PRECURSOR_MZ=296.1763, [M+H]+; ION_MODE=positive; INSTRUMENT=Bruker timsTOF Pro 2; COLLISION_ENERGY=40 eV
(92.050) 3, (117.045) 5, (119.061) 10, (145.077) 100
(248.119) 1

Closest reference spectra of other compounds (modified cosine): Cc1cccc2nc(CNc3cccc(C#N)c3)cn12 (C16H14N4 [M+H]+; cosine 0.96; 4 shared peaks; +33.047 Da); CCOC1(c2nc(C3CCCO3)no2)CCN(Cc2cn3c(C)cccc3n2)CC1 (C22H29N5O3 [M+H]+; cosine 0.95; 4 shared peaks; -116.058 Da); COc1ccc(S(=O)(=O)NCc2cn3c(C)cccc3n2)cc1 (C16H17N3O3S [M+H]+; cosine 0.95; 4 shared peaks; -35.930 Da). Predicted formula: C18H21N3O. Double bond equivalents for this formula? 10. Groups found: methoxy, aniline nitrogen, benzene ring, pyridine, imidazole. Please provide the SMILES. C(C)(OC)c1cccc(NCc2cn3c(C)cccc3n2)c1. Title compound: 3-(1-methoxyethyl)-N-({5-methylimidazo[1,2-a]pyridin-2-yl}methyl)aniline.
